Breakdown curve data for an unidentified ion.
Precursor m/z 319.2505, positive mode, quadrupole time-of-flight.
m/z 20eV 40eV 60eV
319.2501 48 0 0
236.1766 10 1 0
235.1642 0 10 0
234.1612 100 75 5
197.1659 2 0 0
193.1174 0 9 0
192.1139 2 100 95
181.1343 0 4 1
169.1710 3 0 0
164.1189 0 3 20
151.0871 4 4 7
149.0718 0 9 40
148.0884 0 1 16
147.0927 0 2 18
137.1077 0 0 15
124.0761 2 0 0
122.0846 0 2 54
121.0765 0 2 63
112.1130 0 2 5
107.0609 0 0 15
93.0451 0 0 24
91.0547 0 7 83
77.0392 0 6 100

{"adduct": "[M+H]+", "formula": "C18H30N4O", "smiles": "CCCN(CCN1CCCCC1)C(=O)c1cc(CC)nnc1C"}
